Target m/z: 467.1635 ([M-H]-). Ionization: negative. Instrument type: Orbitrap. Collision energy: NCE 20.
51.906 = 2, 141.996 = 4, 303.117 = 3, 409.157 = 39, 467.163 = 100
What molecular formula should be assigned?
C25H28N2O5S
Name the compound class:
Benzenoids > Benzene and substituted derivatives > Phenoxyacetic acid derivatives
Substructure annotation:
carboxylic acid; sulfonamide; benzene ring; pyridine
Proposed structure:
CC(C)(C)c1ccc(CN(Cc2cccc(OCC(=O)O)c2)S(=O)(=O)c2cccnc2)cc1
Best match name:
Evatanepag
